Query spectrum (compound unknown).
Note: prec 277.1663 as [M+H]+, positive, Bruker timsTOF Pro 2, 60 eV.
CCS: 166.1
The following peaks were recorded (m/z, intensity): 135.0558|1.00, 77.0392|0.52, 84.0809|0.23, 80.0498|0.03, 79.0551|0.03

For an [M+H]+ ion, the uncharged species has mass 277.1663 - 1.0073 = 276.1590 Da.
Searched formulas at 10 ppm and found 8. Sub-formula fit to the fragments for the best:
C14H20N4O2 +1.4 ppm, 100%
C11H21FN4O3 -2.7 ppm, 45%
C9H21ClN8 +4.5 ppm, 71%
C9H20F4N4O +6.2 ppm, 31%
Highest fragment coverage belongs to C14H20N4O2, which deviates by +1.4 ppm and has RDBE 7.
Main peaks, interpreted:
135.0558 C7H7N2O+, loss of C7H14N2O
84.0809 C5H10N+, loss of C9H11N3O2; tetrahydropyridinium (piperidine type)
80.0498 C5H6N+, loss of C9H15N3O2
79.0551 C6H7+, loss of C8H14N4O2
77.0392 C6H5+, loss of C8H16N4O2
So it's NC(=O)CC1CCCCN1C(=O)c1cc(C2CC2)[nH]n1, which fits C14H20N4O2.
